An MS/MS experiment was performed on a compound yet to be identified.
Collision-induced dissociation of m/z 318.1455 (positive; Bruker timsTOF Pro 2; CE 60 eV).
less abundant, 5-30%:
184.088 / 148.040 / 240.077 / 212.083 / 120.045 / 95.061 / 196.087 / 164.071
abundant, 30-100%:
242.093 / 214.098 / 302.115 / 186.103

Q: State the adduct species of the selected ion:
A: [M+H]+
Q: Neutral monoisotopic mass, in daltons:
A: 317.1376
Q: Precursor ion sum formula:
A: C16H20N3O4+
Q: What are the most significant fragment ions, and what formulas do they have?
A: 302.115 C15H16N3O4+, 242.093 C13H12N3O2+, 214.098 C12H12N3O+
Q: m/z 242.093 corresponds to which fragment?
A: C13H12N3O2+
Q: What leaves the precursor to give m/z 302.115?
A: CH4
Q: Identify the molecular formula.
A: C16H19N3O4
Q: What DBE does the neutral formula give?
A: 9
Q: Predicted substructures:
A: ester; methoxy; benzene ring
Q: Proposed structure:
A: COC(=O)C1CCn2c(nnc2-c2ccc(OC)c(OC)c2)C1
